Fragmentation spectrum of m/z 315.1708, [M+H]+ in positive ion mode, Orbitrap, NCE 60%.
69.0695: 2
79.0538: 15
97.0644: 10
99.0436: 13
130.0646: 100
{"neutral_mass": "314.1630", "formula": "C18H22N2O3", "smiles": "O=C(Cn1ccc2ccccc21)NC1CCC2OCCOC2C1"}
